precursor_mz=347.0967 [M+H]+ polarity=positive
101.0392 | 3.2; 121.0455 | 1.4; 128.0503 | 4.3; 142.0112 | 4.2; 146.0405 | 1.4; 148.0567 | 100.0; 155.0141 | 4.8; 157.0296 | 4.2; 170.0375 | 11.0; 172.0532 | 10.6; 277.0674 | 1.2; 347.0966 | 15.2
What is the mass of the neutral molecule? 346.0884
Formula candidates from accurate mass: C18H16ClFN2O2 (+2.9 ppm), C8H14ClF3N8O2 (+4.0 ppm), C13H16F2N4O3S (-4.9 ppm), C19H11FN4O2 (+8.1 ppm), C12H19N4O4PS (+8.6 ppm); 100 CHNOPSFCl formulas within 10 ppm
Predicted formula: C18H16ClFN2O2
Which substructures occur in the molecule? amide; methoxy; benzene ring; indole; aryl fluoride; aryl chloride
Inferred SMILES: COc1ccc(N(C)C(=O)Cc2c[nH]c3cc(F)ccc23)cc1Cl
What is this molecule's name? N-(3-chloro-4-methoxyphenyl)-2-(6-fluoro-1H-indol-3-yl)-N-methylacetamide
Instrument: Bruker timsTOF Pro 2
CE: stepped 20/40/60 eV
Collision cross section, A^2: 184.0
